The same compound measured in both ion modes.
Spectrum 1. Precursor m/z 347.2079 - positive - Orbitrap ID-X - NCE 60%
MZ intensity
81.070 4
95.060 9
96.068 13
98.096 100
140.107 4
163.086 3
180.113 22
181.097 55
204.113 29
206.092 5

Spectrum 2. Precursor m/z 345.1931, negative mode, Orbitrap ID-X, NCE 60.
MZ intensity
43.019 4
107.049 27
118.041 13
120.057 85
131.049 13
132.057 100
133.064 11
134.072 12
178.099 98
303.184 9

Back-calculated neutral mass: 346.2006 from 347.2079 as [M+H]+; 346.2004 from 345.1931 as [M-H]-.
FORMULA: C18H26N4O3
FRAGMENTS: from the [M-H]- precursor, 178.099 C9H12N3O-; 132.057 C7H6N3-; 120.057 C6H6N3-; 118.041 C6H4N3-; 107.049 C5H5N3-
SMILES: CC(=O)NC1(C(=O)Nc2ccc(N3CCOCC3)cn2)CCCCC1
